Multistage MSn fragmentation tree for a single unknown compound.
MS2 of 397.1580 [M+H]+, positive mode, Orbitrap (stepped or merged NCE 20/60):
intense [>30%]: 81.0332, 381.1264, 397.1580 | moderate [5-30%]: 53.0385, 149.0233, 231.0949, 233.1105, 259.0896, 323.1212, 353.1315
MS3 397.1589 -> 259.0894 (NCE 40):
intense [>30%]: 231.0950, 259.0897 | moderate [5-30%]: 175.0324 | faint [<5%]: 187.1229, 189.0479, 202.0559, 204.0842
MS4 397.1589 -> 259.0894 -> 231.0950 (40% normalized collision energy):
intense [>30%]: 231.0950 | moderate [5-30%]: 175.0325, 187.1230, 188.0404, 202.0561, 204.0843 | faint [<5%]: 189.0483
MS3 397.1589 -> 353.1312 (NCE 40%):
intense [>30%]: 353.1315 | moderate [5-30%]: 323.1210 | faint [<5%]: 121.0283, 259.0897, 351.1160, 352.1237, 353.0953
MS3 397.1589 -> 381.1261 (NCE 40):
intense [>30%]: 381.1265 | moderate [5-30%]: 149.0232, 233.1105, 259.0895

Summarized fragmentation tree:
C22H25N2O3S+ -(C8H10O2)-> C14H15N2OS+ -(CO)-> C13H15N2S+
C22H25N2O3S+ -(C2H4O)-> C20H21N2O2S+
C22H25N2O3S+ -(CH4)-> C21H21N2O3S+
formula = C22H24N2O3S
smiles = CCC1CCc2nc3sc(C(=O)c4cc(OC)ccc4OC)c(N)c3cc2C1
